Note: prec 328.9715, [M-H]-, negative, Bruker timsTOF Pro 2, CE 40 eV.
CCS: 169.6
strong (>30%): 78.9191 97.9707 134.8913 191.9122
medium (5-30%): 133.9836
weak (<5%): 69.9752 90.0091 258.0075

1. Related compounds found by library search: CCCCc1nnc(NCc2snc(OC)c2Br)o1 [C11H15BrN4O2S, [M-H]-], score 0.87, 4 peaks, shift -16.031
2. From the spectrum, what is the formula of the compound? C10H11BrN4O2S
3. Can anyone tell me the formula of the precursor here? C10H10BrN4O2S-
4. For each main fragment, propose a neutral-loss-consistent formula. 191.9122 C4H3BrNOS-, 78.9191 Br-
5. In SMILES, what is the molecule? COc1nsc(CNc2nnc(C3CC3)o2)c1Br
